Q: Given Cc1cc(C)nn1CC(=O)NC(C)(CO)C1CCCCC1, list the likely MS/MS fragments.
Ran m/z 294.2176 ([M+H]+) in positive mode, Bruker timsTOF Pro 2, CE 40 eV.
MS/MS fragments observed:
79.055 4 C6H7+
81.070 14 C6H9+
97.077 5 C5H9N2+
109.076 100 C6H9N2+
123.117 3 C9H15+
136.087 11 C7H10N3+
154.098 19 C7H12N3O+
